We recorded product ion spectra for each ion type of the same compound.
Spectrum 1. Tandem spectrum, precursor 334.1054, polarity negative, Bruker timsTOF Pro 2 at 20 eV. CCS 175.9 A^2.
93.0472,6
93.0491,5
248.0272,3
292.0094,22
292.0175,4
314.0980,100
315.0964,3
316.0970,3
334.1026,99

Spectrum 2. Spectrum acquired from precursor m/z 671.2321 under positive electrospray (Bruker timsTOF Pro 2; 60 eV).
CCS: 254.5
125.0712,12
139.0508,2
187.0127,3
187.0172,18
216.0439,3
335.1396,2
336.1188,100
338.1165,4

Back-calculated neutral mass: 335.1127 from 334.1054 as [M-H]-; 335.1124 from 671.2321 as [2M+H]+.
formula: C13H19F2N3O3S
fragments: from the [M-H]- precursor, 314.0980 C13H17FN3O3S-
smiles: O=S(=O)(NCC1CCCCC1(F)F)c1cnn2c1OCCC2
